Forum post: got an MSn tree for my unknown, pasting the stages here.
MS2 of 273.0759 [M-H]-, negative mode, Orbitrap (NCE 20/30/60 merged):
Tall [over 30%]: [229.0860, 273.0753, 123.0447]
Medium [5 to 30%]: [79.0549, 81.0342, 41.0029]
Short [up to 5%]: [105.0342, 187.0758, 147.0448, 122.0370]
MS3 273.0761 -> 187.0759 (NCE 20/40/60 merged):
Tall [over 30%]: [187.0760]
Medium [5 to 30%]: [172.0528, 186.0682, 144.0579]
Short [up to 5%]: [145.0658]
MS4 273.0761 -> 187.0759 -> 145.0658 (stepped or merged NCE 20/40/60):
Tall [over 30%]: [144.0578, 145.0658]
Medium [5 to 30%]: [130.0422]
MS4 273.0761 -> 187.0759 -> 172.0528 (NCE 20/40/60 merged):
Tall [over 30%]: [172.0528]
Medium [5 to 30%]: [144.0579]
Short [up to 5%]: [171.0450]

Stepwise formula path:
C15H13O5- -(C3H2O3)-> C12H11O2- -(C2H2O)-> C10H9O-
C15H13O5- -(C3H2O3)-> C12H11O2- -(CH3)-> C11H8O2-
FORMULA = C15H14O5
CLASS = Benzenoids > Benzene and substituted derivatives > Diphenylethers
NAME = 10-deoxygerfelin
SMILES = Cc1cc(O)cc(Oc2cc(C)c(C(=O)O)c(O)c2)c1
REPORTED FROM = Aspergillus fumigatus
